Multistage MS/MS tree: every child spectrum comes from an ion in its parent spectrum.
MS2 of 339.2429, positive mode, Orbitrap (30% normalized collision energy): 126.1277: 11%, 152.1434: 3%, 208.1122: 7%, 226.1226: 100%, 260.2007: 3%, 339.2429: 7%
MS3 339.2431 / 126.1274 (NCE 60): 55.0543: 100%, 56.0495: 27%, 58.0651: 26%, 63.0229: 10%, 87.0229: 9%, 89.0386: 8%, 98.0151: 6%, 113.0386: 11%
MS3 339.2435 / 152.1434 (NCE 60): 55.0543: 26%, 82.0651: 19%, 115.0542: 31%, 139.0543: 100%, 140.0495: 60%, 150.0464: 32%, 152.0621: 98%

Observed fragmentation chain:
C22H31N2O+, minus C14H15NO gives C8H16N+
C22H31N2O+, minus C12H13NO gives C10H18N+
{"adduct": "[M+H]+", "formula": "C22H30N2O", "class": "Phenylbutylamines", "smiles": "C1(C)CCCC(C)N1CCCC(O)(c1ccccc1)c1ccccn1", "name": "Pirmenol"}
